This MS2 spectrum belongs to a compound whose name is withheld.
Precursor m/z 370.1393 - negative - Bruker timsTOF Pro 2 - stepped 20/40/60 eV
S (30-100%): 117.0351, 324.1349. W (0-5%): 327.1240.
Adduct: [M+HCOO]-
Formula: C18H19N3O3
Smiles: Cn1cc(C2OCCCC2NC(=O)c2coc3ccccc23)cn1
